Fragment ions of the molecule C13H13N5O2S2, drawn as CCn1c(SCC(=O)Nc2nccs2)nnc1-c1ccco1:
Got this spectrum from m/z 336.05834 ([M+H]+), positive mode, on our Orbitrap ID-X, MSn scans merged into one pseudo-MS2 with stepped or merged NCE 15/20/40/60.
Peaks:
236.04882 = 100
94.02861 = 86
121.03952 = 27
122.05989 = 19
95.01262 = 16
194.03820 = 10
149.03446 = 9
180.02259 = 6
208.05397 = 5
93.02084 = 3
336.05802 = 3
93.03339 = 3
65.03845 = 2
208.01754 = 2
